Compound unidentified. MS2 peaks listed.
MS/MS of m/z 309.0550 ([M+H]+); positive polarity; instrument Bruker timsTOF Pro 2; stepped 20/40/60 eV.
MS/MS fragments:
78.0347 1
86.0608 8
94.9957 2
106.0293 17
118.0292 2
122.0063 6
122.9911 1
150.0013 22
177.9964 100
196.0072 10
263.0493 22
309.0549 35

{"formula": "C13H12N2O5S", "smiles": "c1(-c2nc(C(=O)N3CCOC(C(=O)O)C3)cs2)ccoc1"}
